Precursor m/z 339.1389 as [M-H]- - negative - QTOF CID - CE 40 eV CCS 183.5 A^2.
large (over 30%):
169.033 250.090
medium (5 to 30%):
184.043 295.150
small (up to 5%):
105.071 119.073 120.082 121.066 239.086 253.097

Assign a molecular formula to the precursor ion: C16H23N2O4S-. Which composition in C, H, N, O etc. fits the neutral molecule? C16H24N2O4S. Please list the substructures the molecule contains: carboxylic acid; tertiary amine; sulfonamide; benzene ring; piperidine. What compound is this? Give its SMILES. O=S(=O)(c1ccc(C)c(C)c1)N1CC(C(=O)O)CC(N(C)C)C1.
